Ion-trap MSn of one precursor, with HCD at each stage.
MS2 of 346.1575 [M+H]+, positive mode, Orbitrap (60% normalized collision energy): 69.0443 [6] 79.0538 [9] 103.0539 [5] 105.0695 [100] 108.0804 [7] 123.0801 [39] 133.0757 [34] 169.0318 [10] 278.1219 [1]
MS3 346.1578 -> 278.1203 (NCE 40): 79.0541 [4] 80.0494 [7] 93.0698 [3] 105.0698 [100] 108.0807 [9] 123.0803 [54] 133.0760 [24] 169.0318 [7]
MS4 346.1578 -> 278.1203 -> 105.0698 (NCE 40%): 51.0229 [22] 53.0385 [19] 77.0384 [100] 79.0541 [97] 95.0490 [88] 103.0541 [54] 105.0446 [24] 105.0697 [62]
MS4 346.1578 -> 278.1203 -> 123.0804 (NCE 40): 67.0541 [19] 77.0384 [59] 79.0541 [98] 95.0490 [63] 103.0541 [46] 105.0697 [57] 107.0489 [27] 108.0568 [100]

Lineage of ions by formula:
C18H24N3O2S+ -(C3H4N2)-> C15H20NO2S+ -(C7H11NO2S)-> C8H9+
Deduce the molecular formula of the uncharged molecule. C18H23N3O2S. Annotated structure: Cc1ccc(S(=O)(=O)N2C3CCC2CC(n2ccnc2)C3)c(C)c1.
